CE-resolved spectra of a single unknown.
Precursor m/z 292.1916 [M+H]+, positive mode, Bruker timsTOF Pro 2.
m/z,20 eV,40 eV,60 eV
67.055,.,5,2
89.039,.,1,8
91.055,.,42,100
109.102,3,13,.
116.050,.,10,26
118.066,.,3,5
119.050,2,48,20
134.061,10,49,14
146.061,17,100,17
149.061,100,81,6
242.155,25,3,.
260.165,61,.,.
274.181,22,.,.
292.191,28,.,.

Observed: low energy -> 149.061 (C9H9O2+) base peak; high energy -> 91.055 (C7H7+) base peak.
{"fragments": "274.181 C17H24NO2+, 260.165 C16H22NO2+, 242.155 C16H20NO+, 149.061 C9H9O2+, 146.061 C9H8NO+, 134.061 C8H8NO+, 119.050 C8H7O+, 116.050 C8H6N+", "formula": "C17H25NO3", "smiles": "COCc1ccccc1C(=O)NCC1(C)CCCCC1O"}
